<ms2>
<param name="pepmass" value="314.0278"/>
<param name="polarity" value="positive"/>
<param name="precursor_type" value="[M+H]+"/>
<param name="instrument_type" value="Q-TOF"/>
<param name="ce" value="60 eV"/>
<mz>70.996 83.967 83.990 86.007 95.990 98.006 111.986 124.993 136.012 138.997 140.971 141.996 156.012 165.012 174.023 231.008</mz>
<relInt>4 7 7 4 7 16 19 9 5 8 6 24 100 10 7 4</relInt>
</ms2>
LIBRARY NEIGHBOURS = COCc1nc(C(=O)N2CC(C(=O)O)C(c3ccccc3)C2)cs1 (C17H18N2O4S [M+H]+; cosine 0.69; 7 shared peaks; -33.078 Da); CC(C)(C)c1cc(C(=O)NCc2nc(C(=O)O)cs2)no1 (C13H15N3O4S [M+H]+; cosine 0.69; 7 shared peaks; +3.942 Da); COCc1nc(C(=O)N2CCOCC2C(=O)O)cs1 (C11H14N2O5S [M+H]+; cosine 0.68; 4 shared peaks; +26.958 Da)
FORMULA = C11H11N3O4S2
FRAGMENTS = 165.012 C7H5N2OS+; 156.012 C6H6NO2S+; 141.996 C5H4NO2S+; 138.997 C5H3N2OS+; 124.993 C5H3NOS+; 111.986 C4H2NOS+; 98.006 C4H4NS+; 95.990 C4H2NS+
GROUPS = carboxylic acid, amide, methoxy, thiazole
SMILES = COCc1nc(C(=O)NCc2nc(C(=O)O)cs2)cs1
